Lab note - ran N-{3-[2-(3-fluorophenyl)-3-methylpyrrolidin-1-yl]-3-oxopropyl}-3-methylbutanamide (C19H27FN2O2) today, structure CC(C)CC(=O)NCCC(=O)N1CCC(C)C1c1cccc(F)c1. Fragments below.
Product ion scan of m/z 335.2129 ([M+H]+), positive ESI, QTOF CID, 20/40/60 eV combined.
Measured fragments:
tall (> 30 %): 180.119, 234.130, 335.214, 251.156, 163.093, 156.102
medium (5–30 %): 135.061, 109.045, 222.129, 85.065, 114.092, 123.061
